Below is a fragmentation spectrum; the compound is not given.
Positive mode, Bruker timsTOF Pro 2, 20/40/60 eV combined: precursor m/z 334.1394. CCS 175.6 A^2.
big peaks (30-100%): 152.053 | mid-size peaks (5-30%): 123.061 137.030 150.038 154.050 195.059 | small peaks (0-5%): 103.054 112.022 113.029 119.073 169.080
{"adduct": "[M+H]+", "formula": "C17H20FN3OS", "smiles": "Cc1csc(C(NC(=O)NC(C)c2ccc(F)cc2)C2CC2)n1", "name": "3-[cyclopropyl(4-methyl-1,3-thiazol-2-yl)methyl]-1-[1-(4-fluorophenyl)ethyl]urea"}
